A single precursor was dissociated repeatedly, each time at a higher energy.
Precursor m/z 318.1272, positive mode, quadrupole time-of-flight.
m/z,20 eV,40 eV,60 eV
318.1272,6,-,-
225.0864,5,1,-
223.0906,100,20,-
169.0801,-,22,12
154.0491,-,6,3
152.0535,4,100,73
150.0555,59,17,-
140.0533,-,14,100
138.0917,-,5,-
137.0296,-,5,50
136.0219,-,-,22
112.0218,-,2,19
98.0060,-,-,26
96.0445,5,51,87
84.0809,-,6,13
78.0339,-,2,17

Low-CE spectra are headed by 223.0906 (C11H15N2OS+); high-CE spectra are headed by 140.0533 (C7H10NS+).
What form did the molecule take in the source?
[M+H]+
Which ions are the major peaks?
223.0906 C11H15N2OS+, 169.0801 C8H13N2S+, 152.0535 C8H10NS+, 150.0555 C8H8NO2+, 140.0533 C7H10NS+, 137.0296 C7H7NS+, 136.0219 C7H6NS+, 112.0218 C5H6NS+
Empirical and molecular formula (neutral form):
C16H19N3O2S
SMILES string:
O=C(CCn1ccccc1=O)N1CCCC(c2nccs2)C1
